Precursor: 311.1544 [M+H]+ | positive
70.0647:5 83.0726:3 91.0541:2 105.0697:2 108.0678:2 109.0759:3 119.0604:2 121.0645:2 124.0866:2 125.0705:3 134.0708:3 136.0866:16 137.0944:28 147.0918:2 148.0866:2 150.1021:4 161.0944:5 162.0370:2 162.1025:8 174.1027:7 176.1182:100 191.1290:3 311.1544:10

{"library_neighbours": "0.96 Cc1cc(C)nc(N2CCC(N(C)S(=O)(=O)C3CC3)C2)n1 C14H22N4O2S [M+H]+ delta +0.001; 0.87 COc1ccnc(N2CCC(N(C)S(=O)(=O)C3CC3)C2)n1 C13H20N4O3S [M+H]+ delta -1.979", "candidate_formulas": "C22H18N2 (+0.4 ppm), C14H22N4O2S (+2.5 ppm), C11H20F6N2O (-2.8 ppm); 15 CHNOPSFCl formulas within 5 ppm", "formula": "C22H18N2", "smiles": "c1ccc(C2=NN(c3ccccc3)C3c4ccccc4CC23)cc1", "instrument": "Orbitrap ID-X", "collision_energy": "NCE 45"}
